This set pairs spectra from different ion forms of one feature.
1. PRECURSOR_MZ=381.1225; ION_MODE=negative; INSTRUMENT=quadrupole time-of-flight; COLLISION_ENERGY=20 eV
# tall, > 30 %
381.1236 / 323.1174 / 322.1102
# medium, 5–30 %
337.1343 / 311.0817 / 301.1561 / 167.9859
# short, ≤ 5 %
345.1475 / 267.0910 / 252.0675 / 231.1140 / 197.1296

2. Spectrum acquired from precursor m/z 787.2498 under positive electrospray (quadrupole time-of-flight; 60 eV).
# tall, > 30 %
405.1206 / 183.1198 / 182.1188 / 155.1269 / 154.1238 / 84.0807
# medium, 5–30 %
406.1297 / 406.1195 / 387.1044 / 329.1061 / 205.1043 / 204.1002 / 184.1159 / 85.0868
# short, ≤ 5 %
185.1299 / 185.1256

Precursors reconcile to 382.1298 from 381.1225 as [M-H]-, 382.1303 from 787.2498 as [2M+Na]+.
1. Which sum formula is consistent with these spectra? C18H23ClN2O5
2. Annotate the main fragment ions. from the [2M+Na]+ precursor, 204.1002 C10H15NNaO2+; 182.1188 C10H16NO2+; 154.1238 C9H16NO+; 84.0807 C5H10N+
3. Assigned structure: CCCC(=O)N1CCCCC1C(=O)Nc1ccc(OCC(=O)O)c(Cl)c1
